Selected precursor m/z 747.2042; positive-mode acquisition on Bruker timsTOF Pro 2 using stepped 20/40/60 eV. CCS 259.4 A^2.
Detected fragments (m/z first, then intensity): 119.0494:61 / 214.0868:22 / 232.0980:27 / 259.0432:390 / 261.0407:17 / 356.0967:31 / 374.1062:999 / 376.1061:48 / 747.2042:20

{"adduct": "[2M+H]+", "neutral_mass": "373.0984", "formula": "C19H19NO5S", "precursor_ion": "C38H39N2O10S2+", "fragments": "374.1062 C19H20NO5S+, 259.0432 C14H11O3S+, 119.0494 C8H7O+", "name": "1-{3-[(benzenesulfonyl)methyl]benzoyl}pyrrolidine-3-carboxylic acid", "smiles": "O=C(O)C1CCN(C(=O)c2cccc(CS(=O)(=O)c3ccccc3)c2)C1"}
